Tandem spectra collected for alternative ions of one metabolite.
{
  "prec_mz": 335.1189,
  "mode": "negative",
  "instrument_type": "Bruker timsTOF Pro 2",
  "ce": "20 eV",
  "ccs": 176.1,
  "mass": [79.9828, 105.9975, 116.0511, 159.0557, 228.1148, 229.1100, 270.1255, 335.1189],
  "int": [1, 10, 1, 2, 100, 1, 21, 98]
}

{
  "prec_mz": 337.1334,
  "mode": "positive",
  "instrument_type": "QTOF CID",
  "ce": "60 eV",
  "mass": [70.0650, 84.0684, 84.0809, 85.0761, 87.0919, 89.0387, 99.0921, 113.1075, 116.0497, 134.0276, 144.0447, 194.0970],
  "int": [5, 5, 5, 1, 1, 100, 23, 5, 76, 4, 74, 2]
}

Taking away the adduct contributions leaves 336.1262 from 335.1189 as [M-H]-; 336.1261 from 337.1334 as [M+H]+.
Molecular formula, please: C15H20N4O3S
Fragment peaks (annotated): from the [M-H]- precursor, 228.1148 C13H14N3O-; 105.9975 C2H4NO2S-
Can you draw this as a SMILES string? NS(=O)(=O)CCN1CCN(C(=O)c2cc3ccccc3[nH]2)CC1
